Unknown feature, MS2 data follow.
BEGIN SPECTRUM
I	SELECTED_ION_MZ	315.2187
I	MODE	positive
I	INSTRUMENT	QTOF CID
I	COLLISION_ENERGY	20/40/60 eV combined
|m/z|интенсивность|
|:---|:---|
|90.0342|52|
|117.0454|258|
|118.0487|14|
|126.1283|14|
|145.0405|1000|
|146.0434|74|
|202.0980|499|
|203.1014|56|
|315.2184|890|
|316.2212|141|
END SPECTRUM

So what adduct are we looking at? [M+H]+. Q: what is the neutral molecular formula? C18H26N4O. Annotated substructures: amide, tertiary amine, benzene ring, piperidine, pyrazole. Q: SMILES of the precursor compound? c1ccc2[nH]ncc2c1C(=O)NCCCN1CC(C)CC(C)C1.
